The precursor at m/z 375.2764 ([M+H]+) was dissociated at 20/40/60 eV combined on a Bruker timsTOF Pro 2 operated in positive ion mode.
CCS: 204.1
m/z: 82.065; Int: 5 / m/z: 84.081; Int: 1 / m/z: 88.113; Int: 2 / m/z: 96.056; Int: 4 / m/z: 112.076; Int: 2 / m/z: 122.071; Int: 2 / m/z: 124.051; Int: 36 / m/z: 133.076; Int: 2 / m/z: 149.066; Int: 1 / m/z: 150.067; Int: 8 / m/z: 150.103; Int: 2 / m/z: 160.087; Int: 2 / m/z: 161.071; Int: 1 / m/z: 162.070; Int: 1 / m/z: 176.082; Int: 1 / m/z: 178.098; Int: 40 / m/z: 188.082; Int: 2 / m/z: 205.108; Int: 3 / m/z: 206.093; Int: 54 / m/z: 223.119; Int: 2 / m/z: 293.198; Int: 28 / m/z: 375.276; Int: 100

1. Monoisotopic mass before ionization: 374.2682
2. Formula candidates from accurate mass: C18H35FN4O3 (-0.5 ppm), C14H34N10S (+0.7 ppm), C21H34N4O2 (+2.5 ppm); 18 CHNOPSFCl formulas within 10 ppm
3. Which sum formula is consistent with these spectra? C21H34N4O2
4. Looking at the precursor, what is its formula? C21H35N4O2+
5. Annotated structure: CC(C)C(C)NC(=O)C1CCN(c2cncc(OCC3CCCC3)n2)CC1
6. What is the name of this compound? 1-[6-(cyclopentylmethoxy)pyrazin-2-yl]-N-(3-methylbutan-2-yl)piperidine-4-carboxamide
